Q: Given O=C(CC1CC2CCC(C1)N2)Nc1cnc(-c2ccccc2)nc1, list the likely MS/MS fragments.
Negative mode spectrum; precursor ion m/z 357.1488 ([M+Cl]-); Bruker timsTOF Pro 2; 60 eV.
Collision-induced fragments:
(154.0540,87) C10H6N2-
(170.0712,999) C10H8N3-
(207.0851,57)
(210.0637,45)
(210.0691,105)
(293.1750,83) C18H21N4-
(321.1706,146) C19H21N4O-
